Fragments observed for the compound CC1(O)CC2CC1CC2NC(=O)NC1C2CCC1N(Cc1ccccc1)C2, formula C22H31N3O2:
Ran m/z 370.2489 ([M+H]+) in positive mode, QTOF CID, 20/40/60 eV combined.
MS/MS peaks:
m/z|relative abundance
370.2493|1.00
352.2383|0.05
229.1342|0.09
167.1186|0.05
124.1126|0.06
120.0812|0.28
107.0857|0.03
91.0543|0.89
84.0809|0.14
79.0545|0.03
